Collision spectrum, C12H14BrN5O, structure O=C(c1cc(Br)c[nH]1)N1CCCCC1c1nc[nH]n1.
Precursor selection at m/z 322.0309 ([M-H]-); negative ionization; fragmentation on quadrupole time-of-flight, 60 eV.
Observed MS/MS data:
#m/e	intensity
68.026	0.04
78.920	0.43
81.033	0.11
93.021	0.03
94.041	0.03
107.050	0.55
120.057	0.04
122.072	0.03
134.073	0.04
143.945	0.30
149.083	0.07
151.099	1.00
CCS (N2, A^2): 164.3
